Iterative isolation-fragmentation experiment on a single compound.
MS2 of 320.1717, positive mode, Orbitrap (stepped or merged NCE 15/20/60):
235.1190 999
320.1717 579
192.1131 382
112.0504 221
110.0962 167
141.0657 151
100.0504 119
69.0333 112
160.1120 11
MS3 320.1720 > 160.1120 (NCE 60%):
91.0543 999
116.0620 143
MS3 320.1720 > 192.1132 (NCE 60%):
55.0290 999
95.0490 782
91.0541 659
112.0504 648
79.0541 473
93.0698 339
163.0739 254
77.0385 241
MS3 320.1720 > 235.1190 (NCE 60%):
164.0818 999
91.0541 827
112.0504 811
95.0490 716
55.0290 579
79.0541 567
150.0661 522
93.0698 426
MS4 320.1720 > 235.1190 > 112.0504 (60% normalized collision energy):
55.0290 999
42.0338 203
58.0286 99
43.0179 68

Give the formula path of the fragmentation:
C15H22N5O3+ -(C5H8N2O2)-> C10H14N3O+
C15H22N5O3+ -(C4H7NO)-> C11H15N4O2+ -(C7H9NO)-> C4H6N3O+
adduct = [M+H]+
formula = C15H21N5O3
smiles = Cn1c(C2C(C3CC3)CCN2C(=O)N2CCCC2=O)n[nH]c1=O
